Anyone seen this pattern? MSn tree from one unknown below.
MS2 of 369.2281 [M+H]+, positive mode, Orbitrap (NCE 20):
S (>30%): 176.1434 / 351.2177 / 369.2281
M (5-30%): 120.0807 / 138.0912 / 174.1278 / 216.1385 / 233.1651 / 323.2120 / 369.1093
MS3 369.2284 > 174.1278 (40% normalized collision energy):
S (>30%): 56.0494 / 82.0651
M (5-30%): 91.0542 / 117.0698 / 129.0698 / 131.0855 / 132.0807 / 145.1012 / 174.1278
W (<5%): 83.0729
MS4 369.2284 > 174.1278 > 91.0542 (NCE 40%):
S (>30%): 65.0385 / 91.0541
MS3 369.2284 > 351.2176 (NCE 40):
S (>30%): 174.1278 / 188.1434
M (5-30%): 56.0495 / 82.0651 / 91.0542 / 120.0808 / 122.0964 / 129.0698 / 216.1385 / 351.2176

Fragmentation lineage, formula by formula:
C21H29N4O2+ -(C9H13N3O2)-> C12H16N+ -(C5H9N)-> C7H7+
C21H29N4O2+ -(H2O)-> C21H27N4O+
{"formula": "C21H28N4O2", "smiles": "O=C(Cn1cc(CC2(O)CCC2)nn1)N1CCC(Cc2ccccc2)CC1"}
